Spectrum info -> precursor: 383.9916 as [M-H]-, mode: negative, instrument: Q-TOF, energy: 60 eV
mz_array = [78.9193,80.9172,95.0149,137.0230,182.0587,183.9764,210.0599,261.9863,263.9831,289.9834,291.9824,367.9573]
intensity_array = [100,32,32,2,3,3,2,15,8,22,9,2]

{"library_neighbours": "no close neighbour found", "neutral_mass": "384.9983", "formula": "C15H16BrNO4S", "smiles": "COc1ccc(S(=O)(=O)Nc2ccc(C)c(Br)c2)cc1OC", "name": "N-(3-bromo-4-methylphenyl)-3,4-dimethoxybenzene-1-sulfonamide"}
